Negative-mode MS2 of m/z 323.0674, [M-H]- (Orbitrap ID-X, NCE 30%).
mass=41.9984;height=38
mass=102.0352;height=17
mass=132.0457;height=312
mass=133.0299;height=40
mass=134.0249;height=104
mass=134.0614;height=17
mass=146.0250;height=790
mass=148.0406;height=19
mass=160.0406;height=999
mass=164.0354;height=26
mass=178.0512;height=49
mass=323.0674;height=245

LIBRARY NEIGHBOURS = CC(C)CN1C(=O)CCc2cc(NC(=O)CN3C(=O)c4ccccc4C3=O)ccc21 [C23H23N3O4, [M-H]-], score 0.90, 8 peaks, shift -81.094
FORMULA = C17H12N2O5
DIAGNOSTIC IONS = 41.9984 = cyanate
SMILES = O=C(CN1C(=O)c2ccccc2C1=O)Nc1ccc2c(c1)OCO2
